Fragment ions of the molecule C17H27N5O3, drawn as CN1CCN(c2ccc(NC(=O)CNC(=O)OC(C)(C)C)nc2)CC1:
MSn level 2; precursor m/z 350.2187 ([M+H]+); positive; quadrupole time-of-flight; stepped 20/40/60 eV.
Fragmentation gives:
{"peakList": [[97.0764, 8, "C5H9N2+"], [136.0878, 11, "C7H10N3+"], [193.1456, 50, "C10H17N4+"], [203.1300, 4, "C11H15N4+"], [233.1406, 40, "C12H17N4O+"], [250.1671, 45, "C12H20N5O+"], [294.1573, 100, "C13H20N5O3+"], [350.2201, 7, "C17H28N5O3+"]]}
CCS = 194.4
